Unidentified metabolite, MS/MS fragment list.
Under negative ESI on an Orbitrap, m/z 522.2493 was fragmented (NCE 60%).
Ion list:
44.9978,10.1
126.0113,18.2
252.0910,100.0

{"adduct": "[M+HCOO]-", "formula": "C24H36ClN5O3", "smiles": "CCC(CC)C(=O)N1CCC(NC(=O)N2CCN(CC(=O)Nc3ccccc3Cl)CC2)CC1"}
